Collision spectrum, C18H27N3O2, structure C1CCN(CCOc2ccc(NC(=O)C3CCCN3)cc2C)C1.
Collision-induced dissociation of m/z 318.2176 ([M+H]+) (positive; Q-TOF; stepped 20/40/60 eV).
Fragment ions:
mz	RA
318.218	100
316.201	7
221.165	36
150.092	3
98.097	25
84.081	9
70.065	46
